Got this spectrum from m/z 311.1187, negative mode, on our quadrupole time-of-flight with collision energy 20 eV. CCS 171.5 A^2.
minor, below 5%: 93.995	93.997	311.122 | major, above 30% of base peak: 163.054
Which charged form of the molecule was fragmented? [M-H]-. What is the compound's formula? C13H20N4O3S. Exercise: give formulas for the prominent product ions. 163.054 C5H11N2O2S-; 93.997 CH4NO2S-. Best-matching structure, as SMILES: CC(NC(=O)N1CCN(S(C)(=O)=O)CC1)c1cccnc1.
